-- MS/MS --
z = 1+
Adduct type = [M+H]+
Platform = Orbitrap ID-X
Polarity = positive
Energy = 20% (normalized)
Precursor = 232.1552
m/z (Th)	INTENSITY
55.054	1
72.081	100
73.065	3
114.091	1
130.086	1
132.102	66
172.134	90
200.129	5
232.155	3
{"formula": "C11H21NO4", "smiles": "COC(=O)C(NC(=O)C(O)C(C)C)C(C)C"}
